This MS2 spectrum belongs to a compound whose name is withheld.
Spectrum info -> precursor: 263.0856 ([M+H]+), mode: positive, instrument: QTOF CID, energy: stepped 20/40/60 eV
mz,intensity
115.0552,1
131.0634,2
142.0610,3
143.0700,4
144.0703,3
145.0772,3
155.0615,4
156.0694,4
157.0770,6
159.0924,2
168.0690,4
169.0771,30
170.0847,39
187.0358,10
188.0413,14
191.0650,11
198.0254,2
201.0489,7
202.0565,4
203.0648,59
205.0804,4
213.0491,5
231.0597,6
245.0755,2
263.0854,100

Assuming [M+H]+, subtracting the adduct gives 263.0856 - 1.0073 = 262.0783 Da for the neutral.
The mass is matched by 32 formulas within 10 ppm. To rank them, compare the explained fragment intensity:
C13H14N2O2S +2.8 ppm, 91%
C8H17F2O5P +0.6 ppm, 48%
C7H13F3N2O5 +2.5 ppm, 48%
C12H16ClFO3 +4.3 ppm, 48%
C13H14N2O2S explains the most fragment signal, so it is taken as the formula (+2.8 ppm, 8 rings plus double bonds).
Interpretation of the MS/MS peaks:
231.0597 C12H11N2OS+, loss of methanol (CH4O)
213.0491 C12H9N2S+, loss of CH6O2
205.0804 C11H13N2S+, loss of C2H2O2
203.0648 C11H11N2S+, loss of C2H4O2
202.0565 C11H10N2S+, loss of C2H5O2
201.0489 C11H9N2S+, loss of C2H6O2
191.0650 C10H11N2S+, loss of C3H4O2
188.0413 C10H8N2S+, loss of C3H7O2
Fragment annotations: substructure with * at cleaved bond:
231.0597 *CC(=O)Nc1cccnc1-c1csc(C)c1
191.0650 *Nc1cccnc1-c1csc(C)c1
188.0413 *Nc1cccnc1-c1csc(C)c1
Here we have 2-methoxy-N-[2-(5-methylthiophen-3-yl)pyridin-3-yl]acetamide, C13H14N2O2S, whose SMILES is N(C(=O)COC)c1cccnc1-c1csc(C)c1.
